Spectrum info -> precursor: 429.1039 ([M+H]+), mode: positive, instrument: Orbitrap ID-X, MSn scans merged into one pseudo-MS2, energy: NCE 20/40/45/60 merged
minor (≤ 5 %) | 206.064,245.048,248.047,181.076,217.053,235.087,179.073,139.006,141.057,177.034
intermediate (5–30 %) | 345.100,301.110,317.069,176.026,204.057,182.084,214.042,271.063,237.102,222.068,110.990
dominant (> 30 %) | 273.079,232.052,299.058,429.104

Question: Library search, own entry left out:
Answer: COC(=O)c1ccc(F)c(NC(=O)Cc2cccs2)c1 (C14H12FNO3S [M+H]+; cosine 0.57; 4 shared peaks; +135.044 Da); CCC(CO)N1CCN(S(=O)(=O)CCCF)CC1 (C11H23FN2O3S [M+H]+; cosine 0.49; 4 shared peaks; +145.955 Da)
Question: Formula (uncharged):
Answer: C22H21ClN2O3S
Question: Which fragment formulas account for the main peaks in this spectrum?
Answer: 345.100 C18H18ClN2O3+; 317.069 C16H14ClN2O3+; 301.110 C17H18ClN2O+; 299.058 C16H12ClN2O2+; 273.079 C15H14ClN2O+; 232.052 C13H11ClNO+; 204.057 C12H11ClN+; 176.026 C10H7ClN+
Question: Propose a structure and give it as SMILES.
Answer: c1ccc(C2C(C(=O)OCC)=C(N)N(c3ccc(Cl)cc3)C3=C2C(=O)CCC3)s1
